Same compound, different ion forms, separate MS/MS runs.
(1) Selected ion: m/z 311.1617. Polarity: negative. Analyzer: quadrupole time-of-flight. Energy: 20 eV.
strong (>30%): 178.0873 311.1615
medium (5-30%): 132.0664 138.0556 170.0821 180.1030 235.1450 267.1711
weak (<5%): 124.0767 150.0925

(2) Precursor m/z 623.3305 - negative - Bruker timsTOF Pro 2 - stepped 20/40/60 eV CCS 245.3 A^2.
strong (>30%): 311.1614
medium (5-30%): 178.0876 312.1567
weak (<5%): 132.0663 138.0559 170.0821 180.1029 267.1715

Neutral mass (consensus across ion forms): 312.1690 from 311.1617 as [M-H]-; 312.1689 from 623.3305 as [2M-H]-
Formula	C15H24N2O5
Fragments	from the [M-H]- precursor, 180.1030 C10H14NO2-; 178.0873 C10H12NO2-; 170.0821 C8H12NO3-; 138.0556 C7H8NO2-; 132.0664 C5H10NO3-
Smiles	N1(C2CCCC2)CC(C(=O)N(CCOC)CC(=O)O)CC1=O
Name	2-[1-(1-cyclopentyl-5-oxopyrrolidin-3-yl)-N-(2-methoxyethyl)formamido]acetic acid
